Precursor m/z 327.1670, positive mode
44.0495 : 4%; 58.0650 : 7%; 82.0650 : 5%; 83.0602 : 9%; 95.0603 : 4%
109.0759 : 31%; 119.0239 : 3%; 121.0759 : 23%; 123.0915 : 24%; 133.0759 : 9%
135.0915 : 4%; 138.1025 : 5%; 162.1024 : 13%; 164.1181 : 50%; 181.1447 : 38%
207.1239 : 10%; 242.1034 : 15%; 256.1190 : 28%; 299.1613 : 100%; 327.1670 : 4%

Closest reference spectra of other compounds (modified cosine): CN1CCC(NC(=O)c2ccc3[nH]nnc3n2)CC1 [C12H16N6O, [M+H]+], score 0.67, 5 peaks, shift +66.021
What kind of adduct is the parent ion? [M+H]+
Formulas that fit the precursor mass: C13H28FN2O2PS (+1.3 ppm), C15H18N8O (-1.9 ppm), C14H22N4O5 (+2.2 ppm); 19 CHNOPSFCl formulas within 5 ppm
Write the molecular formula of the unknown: C15H18N8O
Determine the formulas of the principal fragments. 207.1239 C10H15N4O+; 181.1447 C9H17N4+; 164.1181 C9H14N3+; 162.1024 C9H12N3+; 133.0759 C8H9N2+; 123.0915 C7H11N2+; 121.0759 C7H9N2+; 109.0759 C6H9N2+
Candidate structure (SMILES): c1ncc(C2CN(C)CC2NC(=O)c2ccn3nnnc3c2)n1C
MS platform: Orbitrap ID-X
Collision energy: NCE 20
